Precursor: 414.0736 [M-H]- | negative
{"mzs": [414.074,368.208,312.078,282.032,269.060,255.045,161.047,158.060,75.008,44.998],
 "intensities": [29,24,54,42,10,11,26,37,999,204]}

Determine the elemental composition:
C21H18ClNO6
Note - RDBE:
13
Structure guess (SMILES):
c1cc(Cl)ccc1C(=O)n1c(C)c(CC(=O)OCC(=O)O)c2cc(OC)ccc21
Which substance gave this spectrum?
acemetacin
Which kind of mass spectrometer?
Orbitrap ID-X
Energy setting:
NCE 15/20/60 merged
